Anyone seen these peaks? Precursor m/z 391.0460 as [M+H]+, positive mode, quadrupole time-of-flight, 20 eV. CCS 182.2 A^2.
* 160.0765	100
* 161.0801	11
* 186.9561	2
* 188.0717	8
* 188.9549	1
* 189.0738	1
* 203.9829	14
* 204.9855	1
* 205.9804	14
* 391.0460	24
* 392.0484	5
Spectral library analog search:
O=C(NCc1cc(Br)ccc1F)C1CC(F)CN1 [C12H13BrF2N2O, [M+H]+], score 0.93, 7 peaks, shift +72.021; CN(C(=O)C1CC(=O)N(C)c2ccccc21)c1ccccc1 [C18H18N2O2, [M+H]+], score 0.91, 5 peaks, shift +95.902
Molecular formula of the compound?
C18H16BrFN2O2
Molecular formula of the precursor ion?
C18H17BrFN2O2+
Annotated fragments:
203.9829 C7H8BrFN+, 188.0717 C11H10NO2+
2D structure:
COc1cccc2[nH]cc(CC(=O)NCc3cc(Br)ccc3F)c12
